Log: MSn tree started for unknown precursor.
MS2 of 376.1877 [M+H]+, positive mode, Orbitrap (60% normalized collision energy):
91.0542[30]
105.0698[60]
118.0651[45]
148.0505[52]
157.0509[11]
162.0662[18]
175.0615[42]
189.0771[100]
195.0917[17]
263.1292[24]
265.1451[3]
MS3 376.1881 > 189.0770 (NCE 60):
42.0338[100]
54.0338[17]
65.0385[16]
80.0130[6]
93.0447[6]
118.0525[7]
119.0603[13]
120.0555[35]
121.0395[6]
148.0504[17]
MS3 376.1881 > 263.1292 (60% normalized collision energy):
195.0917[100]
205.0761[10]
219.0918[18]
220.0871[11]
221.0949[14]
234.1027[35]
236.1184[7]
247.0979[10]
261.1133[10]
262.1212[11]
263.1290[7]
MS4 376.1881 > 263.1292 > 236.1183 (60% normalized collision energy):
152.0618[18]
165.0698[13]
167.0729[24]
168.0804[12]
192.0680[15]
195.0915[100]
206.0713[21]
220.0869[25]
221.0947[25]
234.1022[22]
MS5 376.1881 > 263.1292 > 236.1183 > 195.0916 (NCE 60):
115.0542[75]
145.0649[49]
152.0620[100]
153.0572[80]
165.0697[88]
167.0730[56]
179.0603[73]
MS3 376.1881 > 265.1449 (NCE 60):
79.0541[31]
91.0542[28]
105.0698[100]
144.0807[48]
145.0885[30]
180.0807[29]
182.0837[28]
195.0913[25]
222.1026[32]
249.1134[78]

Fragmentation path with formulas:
C20H22N7O+ -(C11H13N3)-> C9H9N4O+
formula: C20H21N7O
smiles: Cn1cc(-c2nn(C)cc2C(=O)NCc2cccc(Cn3cccn3)c2)cn1
